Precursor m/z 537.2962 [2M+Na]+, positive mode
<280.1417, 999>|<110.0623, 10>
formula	C15H19N3O
precursor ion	C30H38N6NaO2+
fragments	280.1417 C15H19N3NaO+
smiles	Cc1ccc2nc(N3CCC(C)CC3)cc(=O)n2c1
instrument	Bruker timsTOF Pro 2
collision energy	20/40/60 eV combined
ccs	244.2
